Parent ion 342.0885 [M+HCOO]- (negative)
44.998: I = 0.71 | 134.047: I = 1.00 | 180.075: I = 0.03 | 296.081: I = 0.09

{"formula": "C11H15N5O3S", "fragments": "134.047 C5H4N5-", "class": "Nucleosides, nucleotides, and analogues > 5-deoxyribonucleosides > 5-deoxy-5-thionucleosides", "np_class": "Carbohydrates / Nucleosides", "name": "2-(6-aminopurin-9-yl)-5-(methylsulfanylmethyl)oxolane-3,4-diol", "smiles": "CSCC1OC(n2cnc3c(N)ncnc32)C(O)C1O", "reported_from": "Homo sapiens, Ephedra distachya, Arabidopsis thaliana", "instrument": "Orbitrap ID-X", "collision_energy": "20% (normalized)"}
